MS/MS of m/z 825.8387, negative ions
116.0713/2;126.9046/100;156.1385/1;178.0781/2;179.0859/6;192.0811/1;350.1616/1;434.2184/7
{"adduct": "[M+Cl]-", "neutral_mass": "790.8698", "formula": "C18H24I3N3O8", "diagnostic_ions": "126.9046 = iodide", "groups": "amide, alcohol, methoxy, benzene ring", "name": "iopromide", "smiles": "COCC(=O)Nc1c(I)c(C(=O)NCC(O)CO)c(I)c(C(=O)N(C)CC(O)CO)c1I", "instrument": "Orbitrap ID-X, MSn scans merged into one pseudo-MS2", "collision_energy": "merged NCE 15/20/40/60"}
